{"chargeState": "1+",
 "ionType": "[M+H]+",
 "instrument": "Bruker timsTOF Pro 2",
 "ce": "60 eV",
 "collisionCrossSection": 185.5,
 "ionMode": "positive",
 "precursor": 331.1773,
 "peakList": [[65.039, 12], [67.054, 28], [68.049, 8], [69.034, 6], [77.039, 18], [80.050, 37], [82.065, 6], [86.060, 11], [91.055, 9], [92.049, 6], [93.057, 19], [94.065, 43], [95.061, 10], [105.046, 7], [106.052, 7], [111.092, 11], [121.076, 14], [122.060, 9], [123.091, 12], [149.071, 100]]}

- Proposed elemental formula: C17H22N4O3
- Structure, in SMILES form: CC1OC(C)Cc2c1nn(C)c2C(=O)NCc1ncoc1C1CC1
